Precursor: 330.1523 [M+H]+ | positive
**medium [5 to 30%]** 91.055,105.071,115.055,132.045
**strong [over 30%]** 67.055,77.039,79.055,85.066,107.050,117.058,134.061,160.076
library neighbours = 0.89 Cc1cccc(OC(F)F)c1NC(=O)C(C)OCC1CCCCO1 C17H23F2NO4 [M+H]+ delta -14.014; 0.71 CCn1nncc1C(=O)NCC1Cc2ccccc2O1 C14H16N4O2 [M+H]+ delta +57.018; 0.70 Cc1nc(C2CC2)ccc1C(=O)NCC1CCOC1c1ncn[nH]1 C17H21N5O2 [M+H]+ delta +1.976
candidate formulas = C14H26F3NS2 (-2.6 ppm), C16H21F2NO4 (+3.5 ppm), C12H20FN7OS (+4.9 ppm); 43 CHNOPSFCl formulas within 10 ppm
formula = C16H21F2NO4
fragments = 160.076 C10H10NO+, 132.045 C8H6NO+, 91.055 C7H7+, 85.066 C5H9O+, 67.055 C5H7+
groups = amide; benzene ring
smiles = Cc1cccc(OC(F)F)c1NC(=O)C(C)OCC1CCCO1
instrument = Bruker timsTOF Pro 2
collision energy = 60 eV
ccs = 170.5
